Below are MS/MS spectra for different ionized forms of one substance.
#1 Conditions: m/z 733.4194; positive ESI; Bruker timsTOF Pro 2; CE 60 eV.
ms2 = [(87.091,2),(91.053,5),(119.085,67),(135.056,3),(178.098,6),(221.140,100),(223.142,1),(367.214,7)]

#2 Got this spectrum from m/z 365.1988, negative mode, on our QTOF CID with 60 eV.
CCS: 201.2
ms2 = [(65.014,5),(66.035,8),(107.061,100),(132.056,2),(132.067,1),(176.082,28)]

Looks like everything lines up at 366.2061 from 733.4194 as [2M+H]+, 366.2061 from 365.1988 as [M-H]- neutral.
Which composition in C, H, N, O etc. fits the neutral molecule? C21H26N4O2. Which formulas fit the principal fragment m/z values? from the [M-H]- precursor, 176.082 C9H10N3O-, 107.061 C6H7N2-, 66.035 C4H4N-, 65.014 C3HN2-. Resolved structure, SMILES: CC(C)(C(=O)N1CCN(C(=O)c2cc(C3CC3)[nH]n2)CC1)c1ccccc1.
